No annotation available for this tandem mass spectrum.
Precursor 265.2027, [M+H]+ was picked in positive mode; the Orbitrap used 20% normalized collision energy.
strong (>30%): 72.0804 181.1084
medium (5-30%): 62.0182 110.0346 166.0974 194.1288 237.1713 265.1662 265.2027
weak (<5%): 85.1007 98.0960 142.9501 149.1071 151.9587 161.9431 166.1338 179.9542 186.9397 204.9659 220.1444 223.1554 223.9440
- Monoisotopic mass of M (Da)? 264.1950
- Write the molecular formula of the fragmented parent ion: C14H25N4O+
- Top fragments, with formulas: 194.1288 C10H16N3O+, 181.1084 C8H13N4O+, 72.0804 C4H10N+
- Ion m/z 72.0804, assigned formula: C4H10N+
- Anyone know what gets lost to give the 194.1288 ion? C4H9N
- Which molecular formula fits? C14H24N4O
- How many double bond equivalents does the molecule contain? 5
- Functional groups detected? urea; pyrazole
- Assigned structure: CC(C)CC(C)n1nccc1NC(=O)N1CC(C)C1
